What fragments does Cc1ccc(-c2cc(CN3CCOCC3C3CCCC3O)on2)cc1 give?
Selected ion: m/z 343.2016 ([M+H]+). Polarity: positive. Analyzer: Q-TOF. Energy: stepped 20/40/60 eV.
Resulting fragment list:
343.202 999 C20H27N2O3+
100.076 538 C5H10NO+
257.129 325 C15H17N2O2+
98.060 301 C5H8NO+
184.134 235 C10H18NO2+
325.192 187 C20H25N2O2+
91.054 159 C7H7+
172.076 151 C11H10NO+
144.082 148 C10H10N+
166.123 142 C10H16NO+
116.071 84
215.119 81 C13H15N2O+
